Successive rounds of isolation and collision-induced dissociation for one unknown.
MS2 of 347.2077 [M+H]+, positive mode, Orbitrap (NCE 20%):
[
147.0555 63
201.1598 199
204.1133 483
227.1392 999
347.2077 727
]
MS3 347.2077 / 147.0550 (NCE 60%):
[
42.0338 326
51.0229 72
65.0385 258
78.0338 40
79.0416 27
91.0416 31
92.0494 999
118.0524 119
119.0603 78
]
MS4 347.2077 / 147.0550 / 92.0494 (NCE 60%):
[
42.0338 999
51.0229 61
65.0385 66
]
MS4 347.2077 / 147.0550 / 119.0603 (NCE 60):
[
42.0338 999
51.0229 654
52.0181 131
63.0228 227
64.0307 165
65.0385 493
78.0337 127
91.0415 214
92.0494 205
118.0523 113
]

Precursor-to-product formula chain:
C18H27N4O3+, minus C10H20N2O2 gives C8H7N2O+, minus C2HNO gives C6H6N+
C18H27N4O3+, minus C10H20N2O2 gives C8H7N2O+, minus CO gives C7H7N2+
What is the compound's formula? C18H26N4O3
Proposed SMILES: c12cc(C(=O)NCCCN3CCC(C(=O)OC)CC3)[nH]c1ccn2C
